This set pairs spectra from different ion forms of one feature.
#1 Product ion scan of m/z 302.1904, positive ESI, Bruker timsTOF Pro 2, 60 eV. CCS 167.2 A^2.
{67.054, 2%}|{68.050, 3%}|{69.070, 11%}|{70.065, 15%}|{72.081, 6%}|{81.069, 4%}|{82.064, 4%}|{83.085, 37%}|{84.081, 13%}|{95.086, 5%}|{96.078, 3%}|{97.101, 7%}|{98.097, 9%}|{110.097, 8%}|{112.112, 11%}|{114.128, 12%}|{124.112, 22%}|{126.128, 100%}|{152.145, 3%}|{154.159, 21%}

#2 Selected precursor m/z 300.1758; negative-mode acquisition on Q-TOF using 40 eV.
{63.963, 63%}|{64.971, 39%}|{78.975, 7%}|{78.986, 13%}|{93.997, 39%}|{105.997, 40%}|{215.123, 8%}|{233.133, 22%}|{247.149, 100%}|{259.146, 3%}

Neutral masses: 301.1831 from 302.1904 as [M+H]+; 301.1831 from 300.1758 as [M-H]-.
formula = C14H27N3O2S
fragments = from the [M+H]+ precursor, 154.159 C10H20N+; 126.128 C8H16N+; 124.112 C8H14N+; 83.085 C6H11+; 70.065 C4H8N+
smiles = CC1CC(C)CN(CC(C)NS(=O)(=O)CCCC#N)C1
